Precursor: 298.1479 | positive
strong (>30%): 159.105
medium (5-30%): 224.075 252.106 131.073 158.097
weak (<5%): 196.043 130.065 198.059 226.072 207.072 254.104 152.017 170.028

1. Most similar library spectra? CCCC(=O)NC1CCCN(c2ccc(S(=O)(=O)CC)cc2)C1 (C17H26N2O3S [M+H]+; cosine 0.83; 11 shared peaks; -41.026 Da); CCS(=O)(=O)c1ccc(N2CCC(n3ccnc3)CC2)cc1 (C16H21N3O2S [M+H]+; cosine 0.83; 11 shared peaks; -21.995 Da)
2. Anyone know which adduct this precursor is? [M+H]+
3. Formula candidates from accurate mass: C10H18F3N5O2 (-2.1 ppm), C15H23NO3S (+2.6 ppm), C10H24ClN5OS (+5.4 ppm), C8H20FN7O2S (+7.7 ppm); 19 CHNOPSFCl formulas within 10 ppm
4. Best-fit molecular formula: C15H23NO3S
5. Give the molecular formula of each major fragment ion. 252.106 C13H18NO2S+; 224.075 C11H14NO2S+; 159.105 C11H13N+; 158.097 C11H12N+; 131.073 C9H9N+
6. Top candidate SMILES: CCOC1CCCN(c2ccc(S(=O)(=O)CC)cc2)C1
7. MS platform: Bruker timsTOF Pro 2
8. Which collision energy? 40 eV
9. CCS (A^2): 174.4
